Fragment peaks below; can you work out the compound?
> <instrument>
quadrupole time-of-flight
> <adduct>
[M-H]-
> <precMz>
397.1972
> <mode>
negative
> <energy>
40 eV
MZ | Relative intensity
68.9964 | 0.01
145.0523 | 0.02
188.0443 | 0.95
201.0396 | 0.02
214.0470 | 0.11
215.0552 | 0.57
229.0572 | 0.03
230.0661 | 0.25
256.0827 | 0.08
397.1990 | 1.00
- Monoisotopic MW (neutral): 398.2042
- Any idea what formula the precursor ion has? C18H24F3N6O-
- Key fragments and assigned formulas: 256.0827 C10H9F3N5-; 230.0661 C8H7F3N5-; 215.0552 C8H6F3N4-
- Determine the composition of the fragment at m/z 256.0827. C10H9F3N5-
- What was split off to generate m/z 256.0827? C8H15NO
- What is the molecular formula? C18H25F3N6O
- Sum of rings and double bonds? 8
- Functional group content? tertiary amine, aniline nitrogen, piperidine, trifluoromethyl
- Propose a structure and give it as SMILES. Cc1c(NC2CCN(CC3CCOC3)CC2)nn2c(C(F)(F)F)nnc2c1C
